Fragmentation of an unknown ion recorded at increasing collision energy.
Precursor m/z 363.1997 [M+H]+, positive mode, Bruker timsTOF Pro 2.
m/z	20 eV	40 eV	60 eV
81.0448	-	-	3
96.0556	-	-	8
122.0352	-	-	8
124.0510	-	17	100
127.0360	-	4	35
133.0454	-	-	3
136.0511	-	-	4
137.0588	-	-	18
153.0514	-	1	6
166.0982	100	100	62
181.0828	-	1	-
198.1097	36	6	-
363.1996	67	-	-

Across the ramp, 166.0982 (C8H12N3O+) is the base peak at the low end and 124.0510 (C5H6N3O+) at the high end.
Fragmentation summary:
198.1097 C11H14F2N+; 166.0982 C8H12N3O+; 137.0588 C6H7N3O+; 127.0360 C7H5F2+; 124.0510 C5H6N3O+
Elemental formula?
C19H24F2N4O
Structure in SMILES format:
CCCc1cc(NC(=O)N2CCCC(c3cc(F)ccc3F)C2)n(C)n1
